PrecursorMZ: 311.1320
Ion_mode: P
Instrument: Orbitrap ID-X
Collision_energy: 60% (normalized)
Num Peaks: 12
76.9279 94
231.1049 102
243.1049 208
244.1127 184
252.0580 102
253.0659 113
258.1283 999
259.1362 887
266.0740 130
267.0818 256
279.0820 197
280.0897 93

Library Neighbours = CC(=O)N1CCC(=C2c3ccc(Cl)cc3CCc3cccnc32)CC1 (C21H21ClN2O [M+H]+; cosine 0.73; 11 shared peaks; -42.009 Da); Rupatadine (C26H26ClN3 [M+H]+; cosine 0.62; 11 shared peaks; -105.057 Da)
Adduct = [M+H]+
Neutral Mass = 310.1237
Candidate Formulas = C16H20ClFN2O (-0.3 ppm), C17H18N4S (-1.6 ppm), C19H19ClN2 (+3.4 ppm), C14H24F2OS2 (+3.4 ppm); 17 CHNOPSFCl formulas within 5 ppm
Formula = C19H19ClN2
Precursor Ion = C19H20ClN2+
Fragments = 279.0820 C18H14ClN+, 267.0818 C17H14ClN+, 259.1362 C19H17N+, 258.1283 C19H16N+, 243.1049 C18H13N+
Groups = secondary amine, benzene ring, pyridine, aryl chloride
Smiles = Clc1ccc2c(c1)CCc1cccnc1C2=C1CCNCC1
Name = Desloratadine
